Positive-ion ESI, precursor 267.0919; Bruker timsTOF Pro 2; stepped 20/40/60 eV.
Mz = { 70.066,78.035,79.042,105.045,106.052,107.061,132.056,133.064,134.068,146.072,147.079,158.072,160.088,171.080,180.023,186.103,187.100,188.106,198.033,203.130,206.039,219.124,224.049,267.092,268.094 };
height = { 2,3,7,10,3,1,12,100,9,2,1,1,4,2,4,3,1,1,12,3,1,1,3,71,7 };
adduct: [M+H]+
formula: C11H14N4O2S
smiles: Cn1ncc2cc(S(=O)(=O)NC3(C)CC3)cnc21
